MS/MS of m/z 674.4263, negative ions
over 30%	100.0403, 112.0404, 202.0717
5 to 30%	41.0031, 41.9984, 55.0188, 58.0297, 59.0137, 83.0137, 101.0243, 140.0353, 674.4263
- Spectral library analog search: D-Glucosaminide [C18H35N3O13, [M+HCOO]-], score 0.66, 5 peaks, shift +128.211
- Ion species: [M-H]-
- What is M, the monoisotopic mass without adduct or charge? 675.4346
- Which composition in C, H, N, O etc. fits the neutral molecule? C38H61NO9
- Formula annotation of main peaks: 202.0717 C8H12NO5-, 112.0404 C5H6NO2-, 100.0403 C4H6NO2-, 59.0137 C2H3O2-, 58.0297 C2H4NO-, 55.0188 C3H3O-, 41.9984 CNO-, 41.0031 C2HO-
- Predicted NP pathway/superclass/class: Terpenoids / Triterpenoids / Oleanane triterpenoids
- What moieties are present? carboxylic acid, amide, alcohol, glycoside
- Structural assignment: OC1C(CO)OC(OC2CCC3(C)C(CCC4(C)C3CC=C3C5CC(C)(C)CCC5(C(=O)O)C(O)CC34C)C2(C)C)C(NC(C)=O)C1O
- Instrument: Orbitrap ID-X, MSn scans merged into one pseudo-MS2
- Which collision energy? NCE 20/40/45/60 merged
